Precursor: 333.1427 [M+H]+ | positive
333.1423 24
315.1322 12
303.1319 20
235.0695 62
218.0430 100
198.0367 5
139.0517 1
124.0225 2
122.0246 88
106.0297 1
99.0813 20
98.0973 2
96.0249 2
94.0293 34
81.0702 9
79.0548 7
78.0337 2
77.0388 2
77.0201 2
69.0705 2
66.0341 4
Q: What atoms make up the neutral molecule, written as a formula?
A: C15H19F3N2O3
Q: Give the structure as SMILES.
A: CC(Oc1ncccc1C(=O)NCC1(CCO)CC1)C(F)(F)F
Q: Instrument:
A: Bruker timsTOF Pro 2
Q: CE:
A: 20/40/60 eV combined
Q: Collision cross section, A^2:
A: 168.5
